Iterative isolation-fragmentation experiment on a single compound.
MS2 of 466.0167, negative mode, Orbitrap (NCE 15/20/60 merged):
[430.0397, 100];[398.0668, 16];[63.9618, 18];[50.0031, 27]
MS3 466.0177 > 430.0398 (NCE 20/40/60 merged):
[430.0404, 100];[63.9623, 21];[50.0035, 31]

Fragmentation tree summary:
C17H19Cl3N3O4S- -(ClH)-> C17H18Cl2N3O4S-
In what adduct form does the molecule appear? [M+Cl]-. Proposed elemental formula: C17H19Cl2N3O4S. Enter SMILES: O=c1c(Cl)c(Cl)cnn1-c1ccc(S(=O)(=O)NC2CCC(CO)CC2)cc1.
